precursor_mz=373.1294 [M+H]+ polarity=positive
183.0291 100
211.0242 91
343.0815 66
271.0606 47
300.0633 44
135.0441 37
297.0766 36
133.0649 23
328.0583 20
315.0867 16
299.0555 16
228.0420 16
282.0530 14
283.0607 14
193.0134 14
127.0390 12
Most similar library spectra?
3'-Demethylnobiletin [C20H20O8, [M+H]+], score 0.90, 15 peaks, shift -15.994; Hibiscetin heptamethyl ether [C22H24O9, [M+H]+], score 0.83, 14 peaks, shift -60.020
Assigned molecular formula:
C20H20O7
Q: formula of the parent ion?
C20H21O7+
From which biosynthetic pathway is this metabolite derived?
Shikimates and Phenylpropanoids / Flavonoids / Flavones
Identify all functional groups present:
methoxy; benzene ring
Deduced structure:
COc1ccc(-c2cc(=O)c3c(OC)c(OC)c(OC)c(OC)c3o2)cc1
Identified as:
Tangeretin
Anyone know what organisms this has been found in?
Citrus reticulata, Citrus deliciosa and others
Which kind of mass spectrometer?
Orbitrap ID-X
Which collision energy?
NCE 60
